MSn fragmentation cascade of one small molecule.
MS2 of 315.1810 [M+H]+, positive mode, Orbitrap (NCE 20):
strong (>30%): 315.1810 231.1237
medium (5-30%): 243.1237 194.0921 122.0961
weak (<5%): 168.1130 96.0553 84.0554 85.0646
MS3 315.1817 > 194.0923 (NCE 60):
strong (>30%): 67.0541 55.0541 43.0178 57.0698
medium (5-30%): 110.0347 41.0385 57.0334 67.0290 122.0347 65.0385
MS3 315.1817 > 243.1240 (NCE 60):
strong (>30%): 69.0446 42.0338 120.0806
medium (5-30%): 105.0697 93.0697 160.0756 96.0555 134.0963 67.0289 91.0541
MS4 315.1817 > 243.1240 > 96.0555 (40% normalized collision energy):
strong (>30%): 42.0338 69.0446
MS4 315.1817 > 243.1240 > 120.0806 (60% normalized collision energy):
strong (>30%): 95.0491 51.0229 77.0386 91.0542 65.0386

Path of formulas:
C17H23N4O2+ -(C8H11N)-> C9H12N3O2+
C17H23N4O2+ -(C4H8O)-> C13H15N4O+ -(C9H9NO)-> C4H6N3+
C17H23N4O2+ -(C4H8O)-> C13H15N4O+ -(C5H5N3O)-> C8H10N+
formula	C17H22N4O2
smiles	Cc1ccc(NC(=O)Nc2cnn(C3CCOCC3)c2)cc1C
